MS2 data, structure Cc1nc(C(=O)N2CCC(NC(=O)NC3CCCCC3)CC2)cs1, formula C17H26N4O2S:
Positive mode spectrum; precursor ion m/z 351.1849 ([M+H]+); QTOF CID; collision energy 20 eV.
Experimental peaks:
#m/z, Abundance, ion
84.0810, 0.07, C5H10N+
100.1124, 0.09, C6H14N+
209.0750, 0.04, C10H13N2OS+
226.1017, 1.00, C10H16N3OS+
228.0986, 0.06, 
252.0810, 0.38, C11H14N3O2S+
254.0781, 0.03, 
351.1860, 0.11, C17H27N4O2S+
Collision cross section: 184.1
